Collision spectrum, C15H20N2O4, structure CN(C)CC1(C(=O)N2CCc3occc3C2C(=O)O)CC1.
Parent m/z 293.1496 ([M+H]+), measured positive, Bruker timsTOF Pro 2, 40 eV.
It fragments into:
peaks <- data.frame(mz = c(122.060, 110.061, 144.102, 126.092, 123.045, 82.065, 95.049, 166.050),
  y = c(100, 79, 30, 10, 8, 5, 5, 5))
Collision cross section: 162.0
